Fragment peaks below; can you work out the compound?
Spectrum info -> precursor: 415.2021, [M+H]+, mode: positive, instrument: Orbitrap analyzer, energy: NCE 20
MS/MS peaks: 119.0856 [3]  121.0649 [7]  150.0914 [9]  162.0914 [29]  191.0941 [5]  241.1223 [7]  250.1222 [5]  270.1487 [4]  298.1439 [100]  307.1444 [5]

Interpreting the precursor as [M+H]+ gives M = 415.2021 - 1.0073, i.e. 414.1948 Da.
Searched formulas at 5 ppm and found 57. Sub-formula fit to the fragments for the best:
C26H26N2O3 +1.2 ppm, 100%
C23H27FN2O4 -1.6 ppm, 100%
C16H24F2N8O3 +2.1 ppm, 100%
C16H27FN8O2S -3.3 ppm, 100%
Result: C26H26N2O3 (+1.2 ppm, RDBE 15). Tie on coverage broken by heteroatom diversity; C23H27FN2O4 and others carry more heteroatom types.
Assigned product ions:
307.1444 C19H19N2O2+, loss of C7H8O
298.1439 C18H20NO3+, loss of C8H7N
250.1222 C17H16NO+, loss of C9H11NO2
191.0941 C11H13NO2+, loss of C15H14NO
162.0914 C10H12NO+, loss of C16H15NO2
150.0914 C9H12NO+, loss of C17H15NO2
121.0649 C8H9O+, loss of C18H18N2O2
Structure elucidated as COc1ccc(C(CNC(=O)COc2ccccc2C)c2c[nH]c3ccccc23)cc1; its formula is C26H26N2O3.
